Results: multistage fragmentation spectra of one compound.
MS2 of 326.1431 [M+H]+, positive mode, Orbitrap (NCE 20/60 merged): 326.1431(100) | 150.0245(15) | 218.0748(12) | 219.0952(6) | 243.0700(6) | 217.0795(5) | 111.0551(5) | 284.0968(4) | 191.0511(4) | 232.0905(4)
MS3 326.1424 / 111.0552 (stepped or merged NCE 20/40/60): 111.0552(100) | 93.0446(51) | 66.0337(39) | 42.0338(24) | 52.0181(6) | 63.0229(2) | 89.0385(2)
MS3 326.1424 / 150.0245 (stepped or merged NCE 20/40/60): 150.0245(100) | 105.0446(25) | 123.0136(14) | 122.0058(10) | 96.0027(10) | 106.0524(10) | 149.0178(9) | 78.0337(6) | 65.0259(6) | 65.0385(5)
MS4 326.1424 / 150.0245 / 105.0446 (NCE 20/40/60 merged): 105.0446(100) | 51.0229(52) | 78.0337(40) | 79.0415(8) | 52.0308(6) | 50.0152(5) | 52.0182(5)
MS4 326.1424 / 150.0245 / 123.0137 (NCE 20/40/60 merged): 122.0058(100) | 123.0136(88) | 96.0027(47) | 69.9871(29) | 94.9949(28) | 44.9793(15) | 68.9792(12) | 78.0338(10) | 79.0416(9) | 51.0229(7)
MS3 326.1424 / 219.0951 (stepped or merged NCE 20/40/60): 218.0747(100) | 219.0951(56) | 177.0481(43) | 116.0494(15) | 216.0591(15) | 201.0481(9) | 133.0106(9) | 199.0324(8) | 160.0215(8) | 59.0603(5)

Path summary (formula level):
C17H20N5S+, minus C10H14N3 gives C7H6N2S+, minus CHS gives C6H5N2+
C17H20N5S+, minus C10H14N3 gives C7H6N2S+, minus CHN gives C6H5NS+
C17H20N5S+, minus C5H5N3 gives C12H15N2S+
Question: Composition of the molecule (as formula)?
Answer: C17H19N5S
Question: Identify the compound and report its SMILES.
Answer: N(Cc1cnccn1)c1nc(C)nc2sc3c(c12)CCC(C)C3
